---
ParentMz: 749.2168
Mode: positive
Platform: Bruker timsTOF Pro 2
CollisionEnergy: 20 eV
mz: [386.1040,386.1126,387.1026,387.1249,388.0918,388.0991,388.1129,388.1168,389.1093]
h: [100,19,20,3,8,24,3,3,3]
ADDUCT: [2M+Na]+
FORMULA: C18H19ClFN3O2
